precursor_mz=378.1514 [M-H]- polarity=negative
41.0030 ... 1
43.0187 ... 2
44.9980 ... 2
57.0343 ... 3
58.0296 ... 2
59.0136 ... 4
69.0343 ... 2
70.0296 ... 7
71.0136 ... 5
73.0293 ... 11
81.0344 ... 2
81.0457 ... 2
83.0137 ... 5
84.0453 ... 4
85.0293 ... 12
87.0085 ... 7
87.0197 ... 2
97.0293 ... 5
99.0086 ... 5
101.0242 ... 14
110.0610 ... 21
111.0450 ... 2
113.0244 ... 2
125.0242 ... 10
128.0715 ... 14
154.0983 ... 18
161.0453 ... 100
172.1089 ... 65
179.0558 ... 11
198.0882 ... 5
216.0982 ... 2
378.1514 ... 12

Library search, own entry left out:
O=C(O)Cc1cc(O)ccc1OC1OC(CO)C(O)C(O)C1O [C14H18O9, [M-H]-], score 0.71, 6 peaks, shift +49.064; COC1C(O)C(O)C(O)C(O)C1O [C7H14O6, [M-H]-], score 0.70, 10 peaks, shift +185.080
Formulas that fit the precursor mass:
C14H24F2N5O3P (+0.5 ppm), C14H25N3O9 (-1.1 ppm), C17H28Cl2FN3O (-1.8 ppm), C10H25Cl2F2N9 (+2.3 ppm), C11H26FN3O10 (-4.1 ppm); 42 CHNOPSFCl formulas within 5 ppm
Neutral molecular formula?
C14H25N3O9
Product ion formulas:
179.0558 C6H11O6-; 172.1089 C7H14N3O2-; 161.0453 C6H9O5-; 154.0983 C7H12N3O-; 128.0715 C6H10NO2-; 110.0610 C6H8NO-; 101.0242 C4H5O3-; 85.0293 C4H5O2-
In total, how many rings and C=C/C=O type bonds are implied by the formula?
4
Class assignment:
Organooxygen compounds / Carbohydrates and carbohydrate conjugates
Top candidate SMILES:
CC1OC(OC2C(O)C(O)C(O)C(O)C2O)C(N)CC1N=C(N)C(=O)O
Name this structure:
Kasuminl
Commonly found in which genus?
Streptomyces
Instrument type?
Orbitrap ID-X
CE:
NCE 30
